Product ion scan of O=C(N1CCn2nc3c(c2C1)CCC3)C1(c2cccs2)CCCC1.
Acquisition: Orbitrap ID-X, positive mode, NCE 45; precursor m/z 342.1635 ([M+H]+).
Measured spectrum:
67.0538 10
85.0104 7
97.0103 7
106.0649 4
109.0758 2
121.0757 12
135.0914 2
136.0993 2
147.0914 2
151.0575 100
163.1100 3
164.1183 9
190.0976 20
234.0952 8
342.1646 20
